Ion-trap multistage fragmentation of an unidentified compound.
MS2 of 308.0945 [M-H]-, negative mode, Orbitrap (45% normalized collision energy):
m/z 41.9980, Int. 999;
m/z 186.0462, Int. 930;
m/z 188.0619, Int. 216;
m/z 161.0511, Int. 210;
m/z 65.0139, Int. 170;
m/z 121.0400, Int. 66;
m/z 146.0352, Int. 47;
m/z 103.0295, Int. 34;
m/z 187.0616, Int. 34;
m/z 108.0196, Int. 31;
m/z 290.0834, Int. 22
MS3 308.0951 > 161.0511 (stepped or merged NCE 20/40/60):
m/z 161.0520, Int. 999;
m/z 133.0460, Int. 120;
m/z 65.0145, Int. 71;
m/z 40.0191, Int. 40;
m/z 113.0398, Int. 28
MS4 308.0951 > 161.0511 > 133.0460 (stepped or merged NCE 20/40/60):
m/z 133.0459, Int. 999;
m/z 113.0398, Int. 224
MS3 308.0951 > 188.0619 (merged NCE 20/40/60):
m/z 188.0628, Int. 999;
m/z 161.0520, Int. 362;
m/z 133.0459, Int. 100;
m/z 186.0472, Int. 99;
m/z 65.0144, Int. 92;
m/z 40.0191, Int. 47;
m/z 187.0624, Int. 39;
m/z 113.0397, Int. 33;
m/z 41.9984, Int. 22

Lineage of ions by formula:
C16H11FN5O- -(C7H5N3O)-> C9H6FN2- -(N2)-> C9H6F-
C16H11FN5O- -(C6H4N2O)-> C10H7FN3-
Q: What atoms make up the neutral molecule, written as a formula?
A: C16H12FN5O
Q: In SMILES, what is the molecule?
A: O=C(NN=Cc1cn[nH]c1-c1ccc(F)cc1)c1ccncc1
